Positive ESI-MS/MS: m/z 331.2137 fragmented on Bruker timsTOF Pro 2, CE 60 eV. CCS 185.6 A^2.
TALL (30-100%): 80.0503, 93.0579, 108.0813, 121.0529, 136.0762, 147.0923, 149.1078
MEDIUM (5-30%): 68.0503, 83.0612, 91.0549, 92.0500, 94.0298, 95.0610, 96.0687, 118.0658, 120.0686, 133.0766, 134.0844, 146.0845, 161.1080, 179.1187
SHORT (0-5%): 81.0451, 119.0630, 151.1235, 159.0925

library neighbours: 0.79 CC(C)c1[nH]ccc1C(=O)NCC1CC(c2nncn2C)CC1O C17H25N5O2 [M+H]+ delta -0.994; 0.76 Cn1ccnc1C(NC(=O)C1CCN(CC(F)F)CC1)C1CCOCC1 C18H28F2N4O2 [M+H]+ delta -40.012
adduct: [M+H]+
neutral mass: 330.2056
candidate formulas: C18H26N4O2 (+2.6 ppm), C11H23FN10O (+7.2 ppm), C15H30N4O2S (-7.6 ppm); 20 CHNOPSFCl formulas within 10 ppm
formula: C18H26N4O2
fragments: 149.1078 C9H13N2+, 136.0762 C8H10NO+, 93.0579 C6H7N+
smiles: CC(C)c1[nH]ccc1C(=O)NC(c1nccn1C)C1CCOCC1
